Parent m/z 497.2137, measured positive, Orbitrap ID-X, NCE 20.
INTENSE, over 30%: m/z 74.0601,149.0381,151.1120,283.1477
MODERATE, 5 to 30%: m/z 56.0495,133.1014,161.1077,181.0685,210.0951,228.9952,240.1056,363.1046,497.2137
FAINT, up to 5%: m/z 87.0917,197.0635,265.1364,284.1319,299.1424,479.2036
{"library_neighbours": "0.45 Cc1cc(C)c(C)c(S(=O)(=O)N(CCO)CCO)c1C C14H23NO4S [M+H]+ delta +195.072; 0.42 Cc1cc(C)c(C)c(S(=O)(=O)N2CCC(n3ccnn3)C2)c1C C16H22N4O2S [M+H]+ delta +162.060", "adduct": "[M+H]+", "candidate_formulas": "C24H36N2O5S2 (-0.3 ppm), C29H30F2O5 (+0.6 ppm), C17H34F2N2O12 (-3.1 ppm), C24H31ClF6N2 (-3.2 ppm), C20H30ClFN10S (+3.2 ppm); 157 CHNOPSFCl formulas within 5 ppm", "formula": "C24H36N2O5S2", "fragments": "283.1477 C14H23N2O2S+, 149.0381 C4H9N2O2S+, 74.0601 C3H8NO+", "smiles": "S(=O)(=O)(NCCN(CCO)S(=O)(=O)c1c(C)c(C)cc(C)c1C)c1c(C)c(C)cc(C)c1C"}
